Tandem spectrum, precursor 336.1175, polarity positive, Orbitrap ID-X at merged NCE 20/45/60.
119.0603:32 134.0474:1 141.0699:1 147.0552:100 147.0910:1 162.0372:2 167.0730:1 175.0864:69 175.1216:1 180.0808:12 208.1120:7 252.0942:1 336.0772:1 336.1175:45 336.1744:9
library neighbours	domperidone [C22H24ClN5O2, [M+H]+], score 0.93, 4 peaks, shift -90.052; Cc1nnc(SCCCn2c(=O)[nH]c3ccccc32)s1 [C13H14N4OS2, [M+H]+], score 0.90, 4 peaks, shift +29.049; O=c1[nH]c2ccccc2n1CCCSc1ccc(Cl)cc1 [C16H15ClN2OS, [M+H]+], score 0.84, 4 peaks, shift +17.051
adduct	[M+H]+
candidate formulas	C19H17N3OS (+3.0 ppm), C11H18F5N3OS (+3.4 ppm), C9H21ClF2N5O2P (+3.8 ppm); 33 CHNOPSFCl formulas within 5 ppm
formula	C19H17N3OS
fragments	175.0864 C10H11N2O+, 147.0552 C8H7N2O+, 119.0603 C7H7N2+
smiles	O=c1[nH]c2ccccc2n1CCCSc1cccc2cccnc12
name	1-[3-(quinolin-8-ylsulfanyl)propyl]-2,3-dihydro-1H-1,3-benzodiazol-2-one
